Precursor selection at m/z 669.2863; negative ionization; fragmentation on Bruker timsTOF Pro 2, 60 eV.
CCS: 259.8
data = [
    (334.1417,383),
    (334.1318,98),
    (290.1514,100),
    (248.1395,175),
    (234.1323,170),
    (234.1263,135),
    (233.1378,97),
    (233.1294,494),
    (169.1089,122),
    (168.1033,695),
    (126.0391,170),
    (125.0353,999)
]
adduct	[2M-H]-
formula	C16H21N3O5
precursor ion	C32H41N6O10-
rdbe	8
smiles	Cn1c(=O)ccn(CC(=O)N2C(C(=O)O)CC3CCCCC32)c1=O
